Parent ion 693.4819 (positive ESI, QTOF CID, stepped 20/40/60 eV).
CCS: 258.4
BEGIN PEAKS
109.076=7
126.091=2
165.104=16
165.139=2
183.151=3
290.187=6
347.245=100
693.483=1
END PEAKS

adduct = [2M+H]+
formula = C19H30N4O2
smiles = Cc1n[nH]c(C)c1CC(C)C(=O)NC1CCCC(C(=O)NC2CC2)C1
